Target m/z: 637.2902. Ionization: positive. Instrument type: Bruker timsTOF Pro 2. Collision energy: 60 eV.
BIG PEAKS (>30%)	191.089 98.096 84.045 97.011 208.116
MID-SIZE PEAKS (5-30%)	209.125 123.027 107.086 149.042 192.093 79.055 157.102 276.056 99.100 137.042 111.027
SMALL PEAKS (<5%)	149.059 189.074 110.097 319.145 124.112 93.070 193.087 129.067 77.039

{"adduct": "[2M+H]+", "formula": "C17H22N2O2S", "groups": "amide, lactam, thiophene", "smiles": "O=C1CCC(C(=O)N2CCCCCC2C=Cc2cccs2)N1"}
